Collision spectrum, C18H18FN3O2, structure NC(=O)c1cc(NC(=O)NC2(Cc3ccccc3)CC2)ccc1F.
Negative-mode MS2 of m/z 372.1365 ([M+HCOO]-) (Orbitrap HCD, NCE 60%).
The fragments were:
Less abundant (5 to 30%) | 110.0406 [C6H5FN-], 90.0344 [C6H4N-]
Abundant (over 30%) | 153.0463, 41.9981 [CNO-], 44.9977
